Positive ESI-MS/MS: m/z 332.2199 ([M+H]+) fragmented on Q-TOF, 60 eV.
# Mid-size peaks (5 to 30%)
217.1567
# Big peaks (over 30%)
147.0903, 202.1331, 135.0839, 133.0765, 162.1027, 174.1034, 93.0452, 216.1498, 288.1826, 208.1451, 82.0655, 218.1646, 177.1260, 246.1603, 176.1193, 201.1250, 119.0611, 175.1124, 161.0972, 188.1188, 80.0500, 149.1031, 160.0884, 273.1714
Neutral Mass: 331.2121
Precursor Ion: C16H26N7O+
Formula: C16H25N7O
Smiles: COCc1cc(N2CCC(Cc3nnn[nH]3)C2)nc(C(C)(C)C)n1
